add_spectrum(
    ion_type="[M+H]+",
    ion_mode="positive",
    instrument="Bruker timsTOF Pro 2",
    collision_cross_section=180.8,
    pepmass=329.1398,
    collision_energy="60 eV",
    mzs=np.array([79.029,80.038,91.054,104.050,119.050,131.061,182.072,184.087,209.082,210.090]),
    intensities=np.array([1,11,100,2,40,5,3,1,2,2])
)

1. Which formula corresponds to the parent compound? C20H16N4O
2. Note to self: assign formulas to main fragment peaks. 119.050 C8H7O+; 91.054 C7H7+
3. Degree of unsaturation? 15
4. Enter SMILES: Cc1ccc(C(=O)Nc2c(-c3ccccc3)nc3ncccn23)cc1
